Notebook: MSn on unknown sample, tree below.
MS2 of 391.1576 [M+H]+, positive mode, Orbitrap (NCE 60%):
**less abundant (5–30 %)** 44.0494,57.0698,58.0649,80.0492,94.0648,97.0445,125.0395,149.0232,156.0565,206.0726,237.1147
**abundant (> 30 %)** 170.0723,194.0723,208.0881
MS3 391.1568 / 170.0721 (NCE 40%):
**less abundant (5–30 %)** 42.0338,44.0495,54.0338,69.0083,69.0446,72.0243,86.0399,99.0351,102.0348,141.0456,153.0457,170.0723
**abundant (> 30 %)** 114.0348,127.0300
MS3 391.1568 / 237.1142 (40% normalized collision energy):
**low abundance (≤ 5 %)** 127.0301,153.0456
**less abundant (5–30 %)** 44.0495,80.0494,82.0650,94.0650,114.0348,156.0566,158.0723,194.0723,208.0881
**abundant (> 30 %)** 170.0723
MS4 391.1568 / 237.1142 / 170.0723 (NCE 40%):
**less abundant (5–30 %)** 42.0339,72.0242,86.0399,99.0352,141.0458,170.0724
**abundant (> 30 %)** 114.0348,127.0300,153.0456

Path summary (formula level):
C19H21F2N4O3+, minus C12H12FNO2 gives C7H9FN3O+
C19H21F2N4O3+, minus C8H7FO2 gives C11H14FN4O+, minus C4H5N gives C7H9FN3O+
Formula: C19H20F2N4O3
Smiles: Cc1nc(N2CC3CN(C(=O)COc4ccccc4F)CC3C2)[nH]c(=O)c1F
